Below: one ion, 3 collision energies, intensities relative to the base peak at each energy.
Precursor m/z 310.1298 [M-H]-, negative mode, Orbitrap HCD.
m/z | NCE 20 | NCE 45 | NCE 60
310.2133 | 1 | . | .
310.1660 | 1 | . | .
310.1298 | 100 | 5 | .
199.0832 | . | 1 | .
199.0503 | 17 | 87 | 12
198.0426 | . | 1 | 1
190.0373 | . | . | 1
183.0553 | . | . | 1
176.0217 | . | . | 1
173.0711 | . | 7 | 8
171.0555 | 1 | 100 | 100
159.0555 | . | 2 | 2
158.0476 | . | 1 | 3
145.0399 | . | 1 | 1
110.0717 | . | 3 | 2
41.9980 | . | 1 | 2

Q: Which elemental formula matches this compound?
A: C16H17N5O2
Q: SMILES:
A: Cc1n[nH]c(C)c1NC(=O)CCc1nc(=O)c2ccccc2[nH]1
